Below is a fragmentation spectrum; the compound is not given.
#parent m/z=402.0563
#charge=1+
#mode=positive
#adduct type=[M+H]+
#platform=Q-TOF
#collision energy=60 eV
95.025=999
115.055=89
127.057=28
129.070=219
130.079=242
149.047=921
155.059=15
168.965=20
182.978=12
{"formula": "C17H16BrN5O2", "smiles": "O=C(Cn1ncn2nccc2c1=O)N1CCCC1c1ccccc1Br"}
